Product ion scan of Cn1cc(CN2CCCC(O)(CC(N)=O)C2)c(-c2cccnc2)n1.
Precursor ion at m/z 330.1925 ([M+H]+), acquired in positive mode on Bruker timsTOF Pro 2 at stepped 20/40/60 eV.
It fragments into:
# +++ 30-100%
172.0878; 330.1930
# ++ 5-30%
105.0450; 131.0610; 143.0611; 145.0766; 157.0641
# + 0-5%
142.0531
CCS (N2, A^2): 172.7
